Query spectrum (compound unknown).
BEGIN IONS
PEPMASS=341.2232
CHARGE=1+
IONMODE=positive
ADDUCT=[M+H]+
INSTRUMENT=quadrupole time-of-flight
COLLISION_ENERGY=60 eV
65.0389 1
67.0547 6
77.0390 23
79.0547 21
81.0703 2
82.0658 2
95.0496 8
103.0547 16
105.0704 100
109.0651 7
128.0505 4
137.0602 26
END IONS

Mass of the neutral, [M+H]+ basis: 341.2232 - 1.0073 = 340.2159 Da
Taking C21H28N2O2 from the 30 candidates at 10 ppm (+2.5 ppm error, RDBE 9).
Annotated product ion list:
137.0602 C8H9O2+, loss of C13H20N2
128.0505 C9H6N+, loss of C12H23NO2
109.0651 C7H9O+, loss of C14H20N2O
105.0704 C8H9+, loss of C13H20N2O2
103.0547 C8H7+, loss of C13H22N2O2
95.0496 C6H7O+, loss of C15H22N2O
79.0547 C6H7+, loss of C15H22N2O2
77.0390 C6H5+, loss of C15H24N2O2; phenyl
67.0547 C5H7+, loss of C16H22N2O2
Fragment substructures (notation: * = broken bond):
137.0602 *C(=O)c1c(C)oc(C)c1C
109.0651 *c1c(C)oc(C)c1C
105.0704 *Cc1ccccc1C
103.0547 *Cc1ccccc1C
Solution: 2,4,5-trimethyl-N-{1-[(2-methylphenyl)methyl]piperidin-4-yl}furan-3-carboxamide (C21H28N2O2), SMILES Cc1ccccc1CN1CCC(NC(=O)c2c(C)oc(C)c2C)CC1.
